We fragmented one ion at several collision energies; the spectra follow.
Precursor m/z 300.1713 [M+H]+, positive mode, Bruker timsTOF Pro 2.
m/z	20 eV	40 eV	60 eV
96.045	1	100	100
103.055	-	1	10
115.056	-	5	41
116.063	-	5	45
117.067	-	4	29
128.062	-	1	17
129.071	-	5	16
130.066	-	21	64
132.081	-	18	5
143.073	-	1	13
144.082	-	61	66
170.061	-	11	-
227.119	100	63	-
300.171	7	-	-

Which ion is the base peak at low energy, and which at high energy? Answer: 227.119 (C14H15N2O+) and 96.045 (C5H6NO+), respectively.
1. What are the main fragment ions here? 227.119 C14H15N2O+, 170.061 C11H8NO+, 144.082 C10H10N+, 143.073 C10H9N+, 132.081 C9H10N+, 130.066 C9H8N+, 129.071 C10H9+, 128.062 C10H8+
2. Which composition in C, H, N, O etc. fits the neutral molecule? C17H21N3O2
3. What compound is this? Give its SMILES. CCNC(=O)C1Cc2ccccc2CN1Cc1cc(C)no1
4. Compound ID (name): (3R)-N-ethyl-2-[(3-methyl-1,2-oxazol-5-yl)methyl]-1,2,3,4-tetrahydroisoquinoline-3-carboxamide
